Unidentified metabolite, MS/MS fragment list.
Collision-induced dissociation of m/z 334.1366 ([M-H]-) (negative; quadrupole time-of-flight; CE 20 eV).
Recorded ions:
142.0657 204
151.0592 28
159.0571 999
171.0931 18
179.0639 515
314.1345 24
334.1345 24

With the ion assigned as [M-H]-, the free molecule has mass 334.1366 + 1.0073 = 335.1439.
Accurate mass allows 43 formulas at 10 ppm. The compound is C17H19F2N3O2 (-2.0 ppm, 9 rings plus double bonds).
Subformula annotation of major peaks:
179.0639 C6H9F2N2O2-, loss of C11H9N
159.0571 C6H8FN2O2-, loss of C11H10FN
142.0657 C10H8N-, loss of C7H10F2N2O2
Rough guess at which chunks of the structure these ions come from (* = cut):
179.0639 *NC(=O)N1CC(F)(F)CC1CO
142.0657 *Cc1ccc2ccccc2n1
Name: 4,4-difluoro-2-(hydroxymethyl)-N-[2-(quinolin-2-yl)ethyl]pyrrolidine-1-carboxamide; Formula: C17H19F2N3O2; SMILES: O=C(NCCc1ccc2ccccc2n1)N1CC(F)(F)CC1CO
